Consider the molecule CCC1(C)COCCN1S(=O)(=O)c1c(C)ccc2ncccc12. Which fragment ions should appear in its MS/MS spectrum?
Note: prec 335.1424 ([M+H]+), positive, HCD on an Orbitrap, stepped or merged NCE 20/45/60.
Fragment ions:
130.1226 12 C7H16NO+
142.0652 23 C10H8N+
143.0730 67 C10H9N+
144.0808 11 C10H10N+
157.0886 11
158.0600 59
206.0273 36 C10H8NO2S+
335.1423 100 C17H23N2O3S+
